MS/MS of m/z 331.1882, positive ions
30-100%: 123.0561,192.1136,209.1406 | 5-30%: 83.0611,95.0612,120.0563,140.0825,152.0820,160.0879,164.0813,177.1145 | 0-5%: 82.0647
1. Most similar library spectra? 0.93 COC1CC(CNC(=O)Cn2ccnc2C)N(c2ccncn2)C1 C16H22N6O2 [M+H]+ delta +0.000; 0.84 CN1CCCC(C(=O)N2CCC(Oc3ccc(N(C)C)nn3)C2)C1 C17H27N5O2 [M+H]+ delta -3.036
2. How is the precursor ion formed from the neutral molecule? [M+H]+
3. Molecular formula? C16H22N6O2
4. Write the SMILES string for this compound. COC1CC(CNC(=O)Cn2cncc2C)N(c2ccncn2)C1
5. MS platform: Bruker timsTOF Pro 2
6. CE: 40 eV
7. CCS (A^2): 178.1
